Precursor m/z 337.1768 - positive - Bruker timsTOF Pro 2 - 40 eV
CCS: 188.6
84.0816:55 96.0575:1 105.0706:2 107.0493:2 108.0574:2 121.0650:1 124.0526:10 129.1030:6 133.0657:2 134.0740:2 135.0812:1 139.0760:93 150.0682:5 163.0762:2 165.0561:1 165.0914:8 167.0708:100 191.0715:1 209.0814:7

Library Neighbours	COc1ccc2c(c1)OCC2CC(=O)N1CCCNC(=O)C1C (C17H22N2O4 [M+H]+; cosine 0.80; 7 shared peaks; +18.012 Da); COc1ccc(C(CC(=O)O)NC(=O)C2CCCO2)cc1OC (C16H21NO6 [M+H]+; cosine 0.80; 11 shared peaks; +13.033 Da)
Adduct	[M+H]+
Neutral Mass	336.1685
Candidate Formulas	C10H24N8O3S (+0.9 ppm), C12H25ClF4N4 (-2.6 ppm), C17H24N2O5 (+3.0 ppm), C20H29ClS (+5.0 ppm), C22H24O3 (-9.0 ppm); 39 CHNOPSFCl formulas within 10 ppm
Formula	C17H24N2O5
Rdbe	7
Smiles	COc1ccc(C(CC(=O)O)NC(=O)CN2CCCC2)cc1OC
